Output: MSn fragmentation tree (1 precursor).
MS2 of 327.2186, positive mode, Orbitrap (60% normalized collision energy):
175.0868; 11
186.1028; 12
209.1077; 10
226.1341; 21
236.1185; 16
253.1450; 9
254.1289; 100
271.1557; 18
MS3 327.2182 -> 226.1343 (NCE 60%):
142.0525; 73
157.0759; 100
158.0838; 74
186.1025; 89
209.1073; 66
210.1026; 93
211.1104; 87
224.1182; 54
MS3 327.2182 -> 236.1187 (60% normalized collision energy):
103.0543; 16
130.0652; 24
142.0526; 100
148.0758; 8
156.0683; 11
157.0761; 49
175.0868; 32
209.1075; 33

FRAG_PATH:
C19H27N4O+ -(C5H11NO)-> C14H16N3+
C19H27N4O+ -(C4H13NO)-> C15H14N3+
Adduct: [M+H]+
Formula: C19H26N4O
Name: N-tert-butyl-1-(5,7-dimethyl-1,8-naphthyridin-2-yl)pyrrolidine-3-carboxamide
Smiles: Cc1cc(C)c2ccc(N3CCC(C(=O)NC(C)(C)C)C3)nc2n1
